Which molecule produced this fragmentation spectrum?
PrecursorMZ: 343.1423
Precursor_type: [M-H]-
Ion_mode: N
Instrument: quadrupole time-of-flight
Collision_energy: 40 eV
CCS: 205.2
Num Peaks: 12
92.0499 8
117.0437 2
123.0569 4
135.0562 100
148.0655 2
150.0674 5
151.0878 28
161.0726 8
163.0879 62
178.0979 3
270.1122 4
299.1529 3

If [M-H]- is correct, the neutral compound is 343.1423 + 1.0073 = 344.1496 Da.
Candidates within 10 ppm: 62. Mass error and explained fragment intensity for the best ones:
C14H21FN4O5 -0.1 ppm, 96%
C10H20N10O2S +1.3 ppm, 94%
C17H20N4O4 +3.3 ppm, 96%
C11H21N8O3P +6.3 ppm, 96%
Rather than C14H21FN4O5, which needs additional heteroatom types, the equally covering C17H20N4O4 is selected (+3.3 ppm, RDBE 10).
Fragments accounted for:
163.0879 C9H11N2O-, loss of C8H8N2O3
161.0726 C9H9N2O-, loss of C8H10N2O3
151.0878 C8H11N2O-, loss of C9H8N2O3
150.0674 C7H8N3O-, loss of C10H11NO3
135.0562 C7H7N2O-, loss of C10H12N2O3
123.0569 C6H7N2O-, loss of C11H12N2O3
92.0499 C6H6N-, loss of C11H13N3O4
Cleaved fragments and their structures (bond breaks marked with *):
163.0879 *Cc1c(CC)c(CC)n[nH]c1=O
151.0878 *c1c(CC)c(CC)n[nH]c1=O
92.0499 *c1ccc(*)c(C)n1
These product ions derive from CCc1n[nH]c(=O)c(CNC(=O)c2ccc(C(=O)O)c(C)n2)c1CC, molecular formula C17H20N4O4.
